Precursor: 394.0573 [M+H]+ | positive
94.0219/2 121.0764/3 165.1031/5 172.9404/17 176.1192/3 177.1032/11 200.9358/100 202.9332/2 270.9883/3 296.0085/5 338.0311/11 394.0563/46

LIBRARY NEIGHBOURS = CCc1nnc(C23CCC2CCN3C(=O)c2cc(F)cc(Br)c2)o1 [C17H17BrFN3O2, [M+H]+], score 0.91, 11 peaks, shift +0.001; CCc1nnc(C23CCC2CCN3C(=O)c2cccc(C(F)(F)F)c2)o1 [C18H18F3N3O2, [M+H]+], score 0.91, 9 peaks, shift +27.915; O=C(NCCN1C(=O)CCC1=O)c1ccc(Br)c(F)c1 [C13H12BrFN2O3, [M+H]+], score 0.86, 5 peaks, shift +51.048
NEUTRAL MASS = 393.0488
FORMULA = C17H17BrFN3O2
FRAGMENTS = 338.0311 C14H14BrFN3O+, 296.0085 C13H12BrFNO+, 200.9358 C7H3BrFO+, 172.9404 C6H3BrF+, 121.0764 C7H9N2+
SMILES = CCc1nnc(C23CCC2CCN3C(=O)c2ccc(Br)cc2F)o1
INSTRUMENT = Bruker timsTOF Pro 2
COLLISION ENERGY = stepped 20/40/60 eV
CCS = 182.9
